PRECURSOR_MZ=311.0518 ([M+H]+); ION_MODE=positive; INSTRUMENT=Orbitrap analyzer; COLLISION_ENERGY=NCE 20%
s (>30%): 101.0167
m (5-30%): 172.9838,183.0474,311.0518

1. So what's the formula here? C13H14N2O3S2
2. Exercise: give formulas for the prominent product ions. 183.0474 C9H11O2S+, 172.9838 C5H5N2OS2+, 101.0167 C3H5N2S+
3. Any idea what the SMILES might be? COc1cccc(SCC(=O)Nc2nccs2)c1OC
